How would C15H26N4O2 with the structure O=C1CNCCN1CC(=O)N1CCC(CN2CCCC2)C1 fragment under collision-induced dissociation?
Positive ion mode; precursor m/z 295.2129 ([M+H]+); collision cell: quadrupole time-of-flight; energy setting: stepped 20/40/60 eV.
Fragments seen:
84.081=19
85.076=77
113.071=16
141.066=42
155.155=45
295.214=100
